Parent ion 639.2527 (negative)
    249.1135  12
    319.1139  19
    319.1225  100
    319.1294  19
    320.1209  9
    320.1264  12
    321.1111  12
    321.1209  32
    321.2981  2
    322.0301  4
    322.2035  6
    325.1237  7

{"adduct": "[2M-H]-", "formula": "C17H21ClN2O2", "fragments": "319.1225 C17H20ClN2O2-", "instrument": "Bruker timsTOF Pro 2", "collision_energy": "40 eV", "ccs": "241.3"}
